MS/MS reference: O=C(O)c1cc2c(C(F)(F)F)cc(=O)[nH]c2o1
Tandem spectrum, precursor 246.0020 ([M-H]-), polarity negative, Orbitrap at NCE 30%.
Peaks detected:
mass = 154.010; 158.022; 159.006; 174.016; 182.005; 202.011; 246.001
norm. int. = 75; 10; 17; 38; 5; 100; 52
annotation = C7H2F2NO-; C7H3F3N-; -; C7H3F3NO-; C8H2F2NO2-; C8H3F3NO2-; C9H3F3NO4-
